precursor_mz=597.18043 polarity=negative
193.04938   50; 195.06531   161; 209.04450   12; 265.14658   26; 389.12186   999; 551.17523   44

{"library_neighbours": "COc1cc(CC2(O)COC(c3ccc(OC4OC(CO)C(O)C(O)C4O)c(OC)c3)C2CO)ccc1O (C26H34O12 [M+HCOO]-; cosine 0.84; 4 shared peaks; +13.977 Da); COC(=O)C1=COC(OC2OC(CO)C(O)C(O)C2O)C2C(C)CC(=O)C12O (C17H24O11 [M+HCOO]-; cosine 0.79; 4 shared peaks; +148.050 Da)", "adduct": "[M+HCOO]-", "formula": "C26H32O13", "np_class": "Shikimates and Phenylpropanoids > Lignans", "groups": "phenol, alcohol, methoxy, glycoside, benzene ring", "smiles": "COc1cc(C2OCC3(O)C(c4ccc(OC5OC(CO)C(O)C(O)C5O)c(OC)c4)OCC23O)ccc1O", "name": "Prinsepiol-4-O-Beta-D-Glucopyranoside", "main_family": "Caprifoliaceae", "instrument": "Orbitrap ID-X", "collision_energy": "15% (normalized)"}
